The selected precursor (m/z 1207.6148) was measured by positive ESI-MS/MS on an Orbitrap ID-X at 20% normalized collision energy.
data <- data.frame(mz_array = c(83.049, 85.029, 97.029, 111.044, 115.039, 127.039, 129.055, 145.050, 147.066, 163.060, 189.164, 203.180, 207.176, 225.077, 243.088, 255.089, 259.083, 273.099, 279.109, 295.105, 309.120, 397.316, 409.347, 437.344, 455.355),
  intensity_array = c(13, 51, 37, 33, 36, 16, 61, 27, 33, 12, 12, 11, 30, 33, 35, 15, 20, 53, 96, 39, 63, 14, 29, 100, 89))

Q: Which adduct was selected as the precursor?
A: [M+H]+
Q: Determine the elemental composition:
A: C58H94O26
Q: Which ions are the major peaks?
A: 309.120 C12H21O9+; 279.109 C11H19O8+; 129.055 C6H9O3+
Q: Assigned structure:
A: CC1OC(OC2C(OC3CCC4(C)C(CCC5(C)C4CC=C4C6CC(C)(C)CCC6(C(=O)OC6OC(CO)C(OC7OC(CO)C(O)C(O)C7O)C(O)C6O)CCC45C)C3(C)CO)OCC(O)C2OC2OCC(O)C(O)C2O)C(O)C(O)C1O
Q: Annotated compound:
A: Fulvotomentoside A
